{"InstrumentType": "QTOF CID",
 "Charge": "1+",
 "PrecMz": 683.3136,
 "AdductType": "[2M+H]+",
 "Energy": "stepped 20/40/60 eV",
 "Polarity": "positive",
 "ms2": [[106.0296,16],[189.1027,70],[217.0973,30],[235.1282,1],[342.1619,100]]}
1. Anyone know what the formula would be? C19H20FN3O2
2. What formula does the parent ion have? C38H41F2N6O4+
3. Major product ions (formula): 217.0973 C12H13N2O2+; 189.1027 C11H13N2O+
4. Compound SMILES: c1(N(C)C(=O)C2CCCCN2C(=O)c2cccnc2)ccc(F)cc1
5. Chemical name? N-(4-fluorophenyl)-N-methyl-1-(pyridine-3-carbonyl)piperidine-2-carboxamide
